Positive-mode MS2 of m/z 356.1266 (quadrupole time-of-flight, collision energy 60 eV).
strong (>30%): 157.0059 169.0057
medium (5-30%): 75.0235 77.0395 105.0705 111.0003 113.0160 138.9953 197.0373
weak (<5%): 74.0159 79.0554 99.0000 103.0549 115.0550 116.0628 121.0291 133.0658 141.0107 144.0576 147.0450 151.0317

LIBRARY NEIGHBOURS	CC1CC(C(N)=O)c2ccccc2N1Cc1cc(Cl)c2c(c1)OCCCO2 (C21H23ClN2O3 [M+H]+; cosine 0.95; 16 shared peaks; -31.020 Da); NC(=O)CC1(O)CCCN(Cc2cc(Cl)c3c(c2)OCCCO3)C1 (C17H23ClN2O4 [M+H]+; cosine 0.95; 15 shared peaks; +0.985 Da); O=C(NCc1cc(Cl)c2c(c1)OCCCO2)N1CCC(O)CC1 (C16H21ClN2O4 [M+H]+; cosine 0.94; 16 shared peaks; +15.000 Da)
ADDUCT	[M+H]+
NEUTRAL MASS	355.1187
CANDIDATE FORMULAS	C18H26ClNS2 (-0.6 ppm), C17H22ClNO5 (+1.9 ppm), C19H21N3S2 (+4.6 ppm), C12H22FN3O6S (-5.7 ppm), C13H18FN7O2S (-9.4 ppm); 79 CHNOPSFCl formulas within 10 ppm
FORMULA	C17H22ClNO5
DIAGNOSTIC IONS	77.0395 = phenyl
SMILES	O=C(O)CC1(NCc2cc(Cl)c3c(c2)OCCCO3)CCOCC1
